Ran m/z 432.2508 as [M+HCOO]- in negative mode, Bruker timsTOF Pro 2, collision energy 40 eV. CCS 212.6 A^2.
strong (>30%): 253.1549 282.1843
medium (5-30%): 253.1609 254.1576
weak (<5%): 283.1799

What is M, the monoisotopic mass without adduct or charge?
387.2522
Molecular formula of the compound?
C22H33N3O3
Major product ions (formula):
283.1799 C18H23N2O-; 282.1843 C14H24N3O3-; 253.1549 C13H21N2O3-
What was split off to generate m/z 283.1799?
C5H11NO4
Structure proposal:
C1(C(=O)NCCCN2CC(C)OC(C)C2)CC(=O)N(CCc2ccccc2)C1
